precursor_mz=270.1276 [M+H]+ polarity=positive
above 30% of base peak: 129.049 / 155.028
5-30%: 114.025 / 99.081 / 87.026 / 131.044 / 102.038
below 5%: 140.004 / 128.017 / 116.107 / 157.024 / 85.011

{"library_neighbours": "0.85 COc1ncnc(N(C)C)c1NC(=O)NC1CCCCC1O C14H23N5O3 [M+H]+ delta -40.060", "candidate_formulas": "C20H15N (-0.5 ppm), C12H19N3O2S (+2.0 ppm), C11H24ClNO2S (-4.8 ppm), C9H17F2N3O4 (+6.0 ppm); 18 CHNOPSFCl formulas within 10 ppm", "formula": "C12H19N3O2S", "fragments": "155.028 C6H7N2OS+; 129.049 C5H9N2S+; 114.025 C4H6N2S+", "name": "3-(4-ethyl-1,3-thiazol-2-yl)-1-[1-(oxolan-2-yl)ethyl]urea", "smiles": "CCc1csc(NC(=O)NC(C)C2CCCO2)n1", "instrument": "Bruker timsTOF Pro 2", "collision_energy": "40 eV", "ccs": "158.5"}
